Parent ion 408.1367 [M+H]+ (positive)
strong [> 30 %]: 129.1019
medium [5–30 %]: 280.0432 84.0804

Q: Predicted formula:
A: C22H21N3O3S
Q: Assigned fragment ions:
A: 280.0432 C16H10NO2S+, 129.1019 C6H13N2O+, 84.0804 C5H10N+
Q: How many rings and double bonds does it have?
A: 14
Q: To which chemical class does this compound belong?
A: Benzothiophenes / 1-benzothiophenes
Q: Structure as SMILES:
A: O=C(Nc1ccccc1C(=O)NC1CCCCNC1=O)c1cc2ccccc2s1
Q: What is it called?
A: ANA-12
Q: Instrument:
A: Orbitrap ID-X
Q: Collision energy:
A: 20% (normalized)
